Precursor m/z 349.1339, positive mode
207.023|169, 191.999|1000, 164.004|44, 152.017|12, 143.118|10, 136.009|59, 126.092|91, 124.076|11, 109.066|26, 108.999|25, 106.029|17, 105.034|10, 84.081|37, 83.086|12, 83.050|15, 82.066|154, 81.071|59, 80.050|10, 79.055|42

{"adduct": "[M+H]+", "formula": "C16H20N4O3S", "fragments": "207.023 C9H7N2O2S+; 191.999 C8H4N2O2S+; 82.066 C5H8N+", "rdbe": "9", "name": "4-(carbamoylmethyl)-N-(4-methoxy-1,3-benzothiazol-2-yl)piperidine-1-carboxamide", "smiles": "COc1cccc2sc(NC(=O)N3CCC(CC(N)=O)CC3)nc12", "instrument": "Bruker timsTOF Pro 2", "collision_energy": "60 eV", "ccs": "182.1"}
